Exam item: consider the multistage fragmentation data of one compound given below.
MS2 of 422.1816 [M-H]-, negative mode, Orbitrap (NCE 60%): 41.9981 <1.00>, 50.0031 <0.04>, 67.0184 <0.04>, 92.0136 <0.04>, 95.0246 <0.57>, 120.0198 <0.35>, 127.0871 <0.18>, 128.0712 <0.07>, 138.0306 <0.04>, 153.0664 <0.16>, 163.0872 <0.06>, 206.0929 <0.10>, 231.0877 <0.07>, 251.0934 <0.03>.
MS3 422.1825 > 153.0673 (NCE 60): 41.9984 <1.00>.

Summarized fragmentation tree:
C22H24N5O4- -(C15H15N3O2)-> C7H9N2O2-
- What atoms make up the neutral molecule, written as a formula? C22H25N5O4
- Best-matching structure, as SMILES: CC(=O)N1CCC(NC(=O)C2CCCCN2C(=O)c2ccc(=O)[nH]n2)c2ccccc21
